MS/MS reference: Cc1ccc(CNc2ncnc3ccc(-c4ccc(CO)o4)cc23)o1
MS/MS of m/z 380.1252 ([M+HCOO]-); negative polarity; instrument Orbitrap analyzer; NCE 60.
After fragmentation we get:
44.998/83;57.034/18;168.056/73;182.072/24;183.056/13;192.056/42;194.072/22;195.056/20;196.051/13;206.072/32;210.066/39;219.055/15;220.051/100;234.067/15;238.062/60;239.082/18;240.077/76;262.097/22;264.076/19;292.107/11
